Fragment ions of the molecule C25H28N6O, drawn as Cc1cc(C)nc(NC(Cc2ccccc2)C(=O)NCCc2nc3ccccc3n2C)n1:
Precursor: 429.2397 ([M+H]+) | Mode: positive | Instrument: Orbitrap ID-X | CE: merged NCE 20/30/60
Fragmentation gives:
m/z	Relative intensity (%)	annotation
147.092	10.1	C9H11N2+
159.092	23.6	C10H11N2+
176.118	33.6	C10H14N3+
197.107	15.7	C13H13N2+
209.108	2.7	C14H13N2+
226.134	100.0	C14H16N3+
254.129	61.4	C15H16N3O+
429.240	7.0	C25H29N6O+
